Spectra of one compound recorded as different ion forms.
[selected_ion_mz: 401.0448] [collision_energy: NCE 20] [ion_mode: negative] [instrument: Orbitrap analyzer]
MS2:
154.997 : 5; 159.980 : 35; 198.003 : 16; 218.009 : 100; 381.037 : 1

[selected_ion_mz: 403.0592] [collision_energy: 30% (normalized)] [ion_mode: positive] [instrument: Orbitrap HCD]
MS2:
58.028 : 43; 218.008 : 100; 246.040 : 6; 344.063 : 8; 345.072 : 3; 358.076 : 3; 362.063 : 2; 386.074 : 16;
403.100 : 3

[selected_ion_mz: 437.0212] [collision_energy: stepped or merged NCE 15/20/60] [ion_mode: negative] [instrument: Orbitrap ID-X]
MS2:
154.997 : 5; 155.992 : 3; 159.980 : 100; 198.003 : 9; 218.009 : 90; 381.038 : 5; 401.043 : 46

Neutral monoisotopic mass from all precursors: 402.0521 from 401.0448 as [M-H]-; 402.0519 from 403.0592 as [M+H]+; 402.0518 from 437.0212 as [M+Cl]-.
{"formula": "C16H16F2N2O4S2", "fragments": "from the [M+H]+ precursor, 246.040 C10H10F2NO2S+, 218.008 C8H6F2NO2S+, 58.028 C2H4NO+", "smiles": "NC(=O)COc1c(F)cc(SCCNS(=O)(=O)c2ccccc2)cc1F", "name": "PEPA"}
